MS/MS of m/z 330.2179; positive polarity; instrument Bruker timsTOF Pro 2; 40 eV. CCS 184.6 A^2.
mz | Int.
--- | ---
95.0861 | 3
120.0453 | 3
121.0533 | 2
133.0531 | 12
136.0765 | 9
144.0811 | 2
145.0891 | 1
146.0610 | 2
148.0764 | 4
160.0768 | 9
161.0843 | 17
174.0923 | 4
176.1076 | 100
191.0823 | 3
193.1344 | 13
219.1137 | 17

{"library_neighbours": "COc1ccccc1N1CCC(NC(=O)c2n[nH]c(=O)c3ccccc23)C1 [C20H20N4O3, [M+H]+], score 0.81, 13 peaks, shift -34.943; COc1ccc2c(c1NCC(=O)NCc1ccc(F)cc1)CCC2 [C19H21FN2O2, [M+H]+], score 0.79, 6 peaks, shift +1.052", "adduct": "[M+H]+", "neutral_mass": "329.2103", "formula": "C19H27N3O2", "groups": "methoxy; aniline nitrogen; urea; benzene ring; pyrrolidine", "smiles": "COc1ccccc1N1CCC(NC(=O)NCC2CC=CCC2)C1", "name": "1-[(cyclohex-3-en-1-yl)methyl]-3-[1-(2-methoxyphenyl)pyrrolidin-3-yl]urea"}
